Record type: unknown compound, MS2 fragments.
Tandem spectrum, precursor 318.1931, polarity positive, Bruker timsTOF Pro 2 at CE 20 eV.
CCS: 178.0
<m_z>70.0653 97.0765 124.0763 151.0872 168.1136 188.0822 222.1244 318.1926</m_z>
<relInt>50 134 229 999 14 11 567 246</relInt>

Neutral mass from [M+H]+: 318.1931 - 1.0073 = 317.1858 Da.
Of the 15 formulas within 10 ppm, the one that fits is C16H23N5O2 (+2.0 ppm, RDBE 8).
Assigned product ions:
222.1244 C11H16N3O2+, loss of C5H8N2
151.0872 C8H11N2O+, loss of C8H13N3O
124.0763 C7H10NO+, loss of C9H14N4O
97.0765 C5H9N2+, loss of C11H15N3O2
70.0653 C4H8N+, loss of C12H16N4O2; pyrrolinium (proline/pyrrolidine immonium)
Each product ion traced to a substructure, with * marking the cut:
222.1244 *CCC(=O)N1CCCC1c1noc(CC)n1
151.0872 *C(=O)CCn1nc(C)cc1C
124.0763 *CCC(=O)N1CCCC1*
97.0765 *n1nc(C)cc1C
Hence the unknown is CCc1nc(C2CCCN2C(=O)CCn2nc(C)cc2C)no1, corresponding to C16H23N5O2.
